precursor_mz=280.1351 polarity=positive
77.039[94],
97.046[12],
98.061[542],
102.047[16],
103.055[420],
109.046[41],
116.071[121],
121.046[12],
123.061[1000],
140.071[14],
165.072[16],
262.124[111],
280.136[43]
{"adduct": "[M+H]+", "formula": "C15H18FNO3", "fragments": "123.061 C8H8F+; 116.071 C5H10NO2+; 98.061 C5H8NO+", "diagnostic_ions": "109.046 = fluorobenzyl", "smiles": "CC(CC(=O)NC1CC(C(=O)O)C1)c1ccc(F)cc1", "instrument": "Bruker timsTOF Pro 2", "collision_energy": "stepped 20/40/60 eV", "ccs": "164.7"}
